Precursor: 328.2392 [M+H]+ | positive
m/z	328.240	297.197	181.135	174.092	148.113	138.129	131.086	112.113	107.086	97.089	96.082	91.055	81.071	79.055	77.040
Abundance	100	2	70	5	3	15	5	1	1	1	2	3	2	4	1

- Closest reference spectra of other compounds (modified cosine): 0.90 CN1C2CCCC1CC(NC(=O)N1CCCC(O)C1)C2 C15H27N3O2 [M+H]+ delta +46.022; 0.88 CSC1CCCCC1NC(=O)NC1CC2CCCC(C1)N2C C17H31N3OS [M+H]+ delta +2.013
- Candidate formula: C20H29N3O
- Identify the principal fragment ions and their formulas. 181.135 C10H17N2O+, 174.092 C11H12NO+, 138.129 C9H16N+, 131.086 C10H11+, 79.055 C6H7+
- Do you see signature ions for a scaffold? 91.055 = benzyl/tropylium
- What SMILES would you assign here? CN1C2CCCC1CC(NC(=O)N1CCc3ccccc3CC1)C2
- Which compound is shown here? N-{9-methyl-9-azabicyclo[3.3.1]nonan-3-yl}-2,3,4,5-tetrahydro-1H-3-benzazepine-3-carboxamide
- Instrument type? Bruker timsTOF Pro 2
- CE: 20/40/60 eV combined
- Collision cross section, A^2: 184.3
